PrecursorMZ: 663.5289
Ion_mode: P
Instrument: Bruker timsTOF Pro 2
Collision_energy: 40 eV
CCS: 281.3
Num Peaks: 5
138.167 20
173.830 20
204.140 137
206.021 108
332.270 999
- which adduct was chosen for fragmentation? [2M+H]+
- So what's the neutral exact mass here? 331.2624
- Write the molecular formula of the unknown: C20H33N3O
- 2D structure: Cc1c(NCC(C)(C)C)cccc1C(=O)N1CCC(CN(C)C)C1
